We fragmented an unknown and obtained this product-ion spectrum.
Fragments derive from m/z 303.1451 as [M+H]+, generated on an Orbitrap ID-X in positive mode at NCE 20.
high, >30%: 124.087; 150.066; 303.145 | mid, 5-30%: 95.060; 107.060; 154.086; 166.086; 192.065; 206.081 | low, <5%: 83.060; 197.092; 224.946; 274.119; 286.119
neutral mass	302.1379
precursor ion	C15H19N4O3+
fragments	150.066 C7H8N3O+; 124.087 C6H10N3+; 95.060 C5H7N2+
formula	C15H18N4O3
rdbe	9
groups	methoxy; urea; benzene ring; imidazole
smiles	COc1ccc(NC(=O)N2CCc3nc[nH]c3C2)cc1OC
name	N-(3,4-DIMETHOXYPHENYL)-1H,4H,5H,6H,7H-IMIDAZO[4,5-C]PYRIDINE-5-CARBOXAMIDE
